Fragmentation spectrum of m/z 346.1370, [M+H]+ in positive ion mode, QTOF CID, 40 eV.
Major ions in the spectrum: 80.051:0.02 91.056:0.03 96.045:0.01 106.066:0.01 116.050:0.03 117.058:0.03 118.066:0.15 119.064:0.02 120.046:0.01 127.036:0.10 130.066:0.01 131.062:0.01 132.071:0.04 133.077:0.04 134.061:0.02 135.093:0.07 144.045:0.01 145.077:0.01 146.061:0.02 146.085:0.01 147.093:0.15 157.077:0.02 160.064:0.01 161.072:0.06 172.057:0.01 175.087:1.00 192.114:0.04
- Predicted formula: C18H17F2N3O2
- Report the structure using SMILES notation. CN1C(=O)CC(NC(=O)Cc2ccc(F)cc2F)C1c1cccnc1
- So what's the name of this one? 2-(2,4-difluorophenyl)-N-[(2S,3R)-1-methyl-5-oxo-2-(pyridin-3-yl)pyrrolidin-3-yl]acetamide
